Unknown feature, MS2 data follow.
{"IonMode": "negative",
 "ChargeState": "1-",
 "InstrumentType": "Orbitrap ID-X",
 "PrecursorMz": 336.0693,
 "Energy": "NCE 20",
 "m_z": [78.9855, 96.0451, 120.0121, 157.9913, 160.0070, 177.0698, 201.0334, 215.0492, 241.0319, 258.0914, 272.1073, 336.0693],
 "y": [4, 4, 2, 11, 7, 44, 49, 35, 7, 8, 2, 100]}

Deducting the [M-H]- adduct from the precursor gives 336.0693 + 1.0073 = 337.0766 Da.
With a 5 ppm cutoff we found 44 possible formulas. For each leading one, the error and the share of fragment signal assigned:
C11H19N3O5S2 -0.1 ppm, 100%
C9H13F2N7O3S -0.9 ppm, 100%
C13H16N5O2PS +1.0 ppm, 99%
C10H17FN5O3PS -2.4 ppm, 100%
C12H12FN7O2S +2.5 ppm, 88%
Parsimony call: C11H19N3O5S2 (-0.1 ppm, RDBE 4) beats C9H13F2N7O3S, which covers the fragments equally but needs more heteroatom kinds.
Explaining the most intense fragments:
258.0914 C10H16N3O3S-, loss of CH2O2S
215.0492 C8H11N2O3S-, loss of C3H7NO2S
201.0334 C7H9N2O3S-, loss of C4H9NO2S
177.0698 C6H13N2O2S-, loss of C5H5NO3S
157.9913 C5H4NO3S-, loss of C6H14N2O2S
Putative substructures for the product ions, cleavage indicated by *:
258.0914 *N1CCN(S(=O)(=O)Cc2cc(C)no2)CC1C
177.0698 *N1CCN(S(C)(=O)=O)C(C)C1
157.9913 *S(=O)(=O)Cc1cc(C)no1
Final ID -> Cc1cc(CS(=O)(=O)N2CCN(S(C)(=O)=O)C(C)C2)on1 | C11H19N3O5S2
